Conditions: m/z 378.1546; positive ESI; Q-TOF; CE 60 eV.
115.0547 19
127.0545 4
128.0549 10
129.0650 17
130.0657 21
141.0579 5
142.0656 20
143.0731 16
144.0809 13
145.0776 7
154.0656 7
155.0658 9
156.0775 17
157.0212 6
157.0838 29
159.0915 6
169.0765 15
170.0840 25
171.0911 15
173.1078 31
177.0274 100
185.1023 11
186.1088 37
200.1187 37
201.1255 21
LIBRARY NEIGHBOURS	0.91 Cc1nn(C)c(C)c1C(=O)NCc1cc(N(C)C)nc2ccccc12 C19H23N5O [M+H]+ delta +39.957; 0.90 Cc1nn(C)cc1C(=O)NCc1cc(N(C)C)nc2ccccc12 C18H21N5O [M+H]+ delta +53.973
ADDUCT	[M+H]+
CANDIDATE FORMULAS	C14H30Cl2FN3OS (+0.7 ppm), C18H18F3N5O (+2.6 ppm), C17H20FN5O4 (-6.9 ppm); 91 CHNOPSFCl formulas within 10 ppm
FORMULA	C18H18F3N5O
FRAGMENTS	200.1187 C12H14N3+; 177.0274 C6H4F3N2O+; 173.1078 C11H13N2+; 171.0911 C11H11N2+; 169.0765 C11H9N2+; 154.0656 C11H8N+; 144.0809 C10H10N+; 142.0656 C10H8N+
SMILES	CN(C)c1cc(CNC(=O)c2cnn(CC(F)(F)F)c2)c2ccccc2n1
